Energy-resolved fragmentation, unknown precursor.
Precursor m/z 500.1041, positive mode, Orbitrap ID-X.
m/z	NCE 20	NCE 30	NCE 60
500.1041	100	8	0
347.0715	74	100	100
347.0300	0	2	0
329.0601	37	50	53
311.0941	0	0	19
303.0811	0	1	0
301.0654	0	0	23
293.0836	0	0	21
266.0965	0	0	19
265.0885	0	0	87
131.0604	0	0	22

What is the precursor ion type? [M+H]+
Peak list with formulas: 329.0601 C16H11ClFN4O+; 301.0654 C15H11ClFN4+; 293.0836 C16H10FN4O+; 265.0885 C15H10FN4+
Which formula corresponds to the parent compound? C24H20Cl2FN5O2
What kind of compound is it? Organic acids and derivatives > Carboxylic acids and derivatives > Carboxylic acid derivatives
Structure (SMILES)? Cc1cnc(Nc2ccc(F)cc2Cl)nc1-c1c[nH]c(C(=O)NC(CO)c2cccc(Cl)c2)c1
Identify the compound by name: VX-11e
